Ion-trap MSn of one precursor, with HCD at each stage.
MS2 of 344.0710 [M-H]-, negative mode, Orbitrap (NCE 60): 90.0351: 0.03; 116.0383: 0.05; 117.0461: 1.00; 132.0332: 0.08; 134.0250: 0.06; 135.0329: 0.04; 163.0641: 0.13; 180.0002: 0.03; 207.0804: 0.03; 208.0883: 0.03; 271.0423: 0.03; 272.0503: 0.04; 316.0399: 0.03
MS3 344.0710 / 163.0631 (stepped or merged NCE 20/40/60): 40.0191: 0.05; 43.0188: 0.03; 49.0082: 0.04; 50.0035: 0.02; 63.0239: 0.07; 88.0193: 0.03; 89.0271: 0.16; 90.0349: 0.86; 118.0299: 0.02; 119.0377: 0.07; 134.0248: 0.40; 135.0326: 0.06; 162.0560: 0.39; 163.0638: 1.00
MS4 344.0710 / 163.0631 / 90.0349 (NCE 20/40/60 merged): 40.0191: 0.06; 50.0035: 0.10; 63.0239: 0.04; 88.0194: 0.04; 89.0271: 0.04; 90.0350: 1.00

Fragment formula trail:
C16H14N3O4S-, minus C7H5N2O2S gives C9H9NO2-, minus C3H5O2 gives C6H4N-
Q: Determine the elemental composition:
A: C16H15N3O4S
Q: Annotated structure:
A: CCOC(=O)c1ccc(NS(=O)(=O)c2c[nH]c3ncccc23)cc1
